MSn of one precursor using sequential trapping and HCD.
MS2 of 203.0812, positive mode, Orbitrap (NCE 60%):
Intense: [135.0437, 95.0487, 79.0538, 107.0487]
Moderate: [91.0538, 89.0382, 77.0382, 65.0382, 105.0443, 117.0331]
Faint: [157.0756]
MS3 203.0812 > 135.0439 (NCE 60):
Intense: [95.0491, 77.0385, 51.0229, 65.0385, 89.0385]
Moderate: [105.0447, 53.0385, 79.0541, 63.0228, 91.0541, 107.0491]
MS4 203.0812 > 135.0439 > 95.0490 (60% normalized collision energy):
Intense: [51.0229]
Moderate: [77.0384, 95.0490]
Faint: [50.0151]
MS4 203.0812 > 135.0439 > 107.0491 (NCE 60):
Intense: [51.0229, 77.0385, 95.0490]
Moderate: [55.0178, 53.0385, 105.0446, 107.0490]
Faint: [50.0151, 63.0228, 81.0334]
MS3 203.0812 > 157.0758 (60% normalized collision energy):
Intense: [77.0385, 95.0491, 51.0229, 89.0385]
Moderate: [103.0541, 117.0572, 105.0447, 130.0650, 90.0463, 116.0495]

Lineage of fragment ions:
C11H11N2O2+ -(C3H4N2)-> C8H7O2+ -(C2O)-> C6H7O+
C11H11N2O2+ -(C3H4N2)-> C8H7O2+ -(CO)-> C7H7O+
C11H11N2O2+ -(CH2O2)-> C10H9N2+
Q: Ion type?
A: [M+H]+
Q: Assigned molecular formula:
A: C11H10N2O2
Q: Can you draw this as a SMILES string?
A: OC(=O)c1cccc(Cn2cccn2)c1
